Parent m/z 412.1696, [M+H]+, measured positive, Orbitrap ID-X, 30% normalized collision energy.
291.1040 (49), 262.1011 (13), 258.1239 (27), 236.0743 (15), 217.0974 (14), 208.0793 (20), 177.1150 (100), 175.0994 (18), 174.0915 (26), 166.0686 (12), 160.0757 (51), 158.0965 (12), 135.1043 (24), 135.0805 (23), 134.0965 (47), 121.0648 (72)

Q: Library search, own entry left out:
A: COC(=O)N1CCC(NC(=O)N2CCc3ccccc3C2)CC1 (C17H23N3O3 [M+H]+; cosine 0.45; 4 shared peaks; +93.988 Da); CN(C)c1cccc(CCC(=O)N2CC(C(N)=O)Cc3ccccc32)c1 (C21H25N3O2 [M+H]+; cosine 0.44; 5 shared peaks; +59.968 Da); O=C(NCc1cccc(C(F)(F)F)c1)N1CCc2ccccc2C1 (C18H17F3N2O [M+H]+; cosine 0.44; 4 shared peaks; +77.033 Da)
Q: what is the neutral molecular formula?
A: C22H25N3O3S
Q: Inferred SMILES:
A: Cc1cc(C)c(NC(=O)CSc2nnc(COc3c(C)cccc3C)o2)c(C)c1
